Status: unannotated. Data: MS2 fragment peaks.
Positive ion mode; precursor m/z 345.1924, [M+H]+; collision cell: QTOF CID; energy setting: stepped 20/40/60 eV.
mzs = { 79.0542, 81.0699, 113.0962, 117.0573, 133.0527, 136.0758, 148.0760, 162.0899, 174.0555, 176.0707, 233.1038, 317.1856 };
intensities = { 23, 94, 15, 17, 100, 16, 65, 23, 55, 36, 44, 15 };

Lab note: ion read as [M+H]+, so M = 345.1924 - 1.0073 = 344.1851 Da.
44 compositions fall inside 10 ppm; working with C18H24N4O3 (+0.8 ppm; RDBE 9).
Fragments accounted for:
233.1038 C11H13N4O2+, loss of C7H12O
136.0758 C8H10NO+, loss of C10H15N3O2
133.0527 C6H5N4+, loss of C12H20O3
81.0699 C6H9+, loss of C12H16N4O3
79.0542 C6H7+, loss of C12H18N4O3
The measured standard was N-(4-methoxycyclohexyl)-1-(4-methoxyphenyl)-N-methyl-1H-1,2,3-triazole-4-carboxamide (C18H24N4O3), SMILES COc1ccc(-n2cc(C(=O)N(C)C3CCC(OC)CC3)nn2)cc1.
